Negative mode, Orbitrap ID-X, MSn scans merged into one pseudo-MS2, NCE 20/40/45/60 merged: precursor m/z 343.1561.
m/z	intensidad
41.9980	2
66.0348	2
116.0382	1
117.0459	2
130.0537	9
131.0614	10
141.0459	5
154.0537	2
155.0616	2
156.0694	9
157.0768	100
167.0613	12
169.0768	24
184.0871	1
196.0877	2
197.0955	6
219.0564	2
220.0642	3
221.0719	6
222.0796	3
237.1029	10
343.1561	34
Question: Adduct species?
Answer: [M-H]-
Question: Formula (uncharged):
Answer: C21H20N4O
Question: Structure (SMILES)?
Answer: Cn1cc(C(=O)N2CCCC2c2nc3ccccc3[nH]2)c2ccccc21
